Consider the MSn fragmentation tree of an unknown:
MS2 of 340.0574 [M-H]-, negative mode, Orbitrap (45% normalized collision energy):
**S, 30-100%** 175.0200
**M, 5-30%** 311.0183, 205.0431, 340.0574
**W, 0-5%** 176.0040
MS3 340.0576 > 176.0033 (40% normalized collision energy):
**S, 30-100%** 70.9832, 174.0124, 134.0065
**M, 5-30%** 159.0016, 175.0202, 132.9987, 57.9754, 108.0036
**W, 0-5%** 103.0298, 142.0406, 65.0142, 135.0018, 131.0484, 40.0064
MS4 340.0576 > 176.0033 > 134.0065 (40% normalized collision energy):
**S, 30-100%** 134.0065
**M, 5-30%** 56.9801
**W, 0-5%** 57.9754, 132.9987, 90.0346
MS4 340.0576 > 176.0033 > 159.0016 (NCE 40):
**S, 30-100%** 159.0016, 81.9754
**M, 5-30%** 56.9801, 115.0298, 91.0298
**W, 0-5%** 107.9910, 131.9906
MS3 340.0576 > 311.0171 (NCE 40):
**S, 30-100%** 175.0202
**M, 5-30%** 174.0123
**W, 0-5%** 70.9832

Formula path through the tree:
C17H14N3OS2- -(C2H5)-> C15H9N3OS2-
Question: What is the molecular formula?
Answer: C17H15N3OS2
Question: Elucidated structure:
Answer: CCSc1ccc(C(=O)Nc2nc(-c3cccnc3)cs2)cc1
Question: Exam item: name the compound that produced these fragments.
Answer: 4-(ethylthio)-N-(4-(pyridin-3-yl)thiazol-2-yl)benzamide
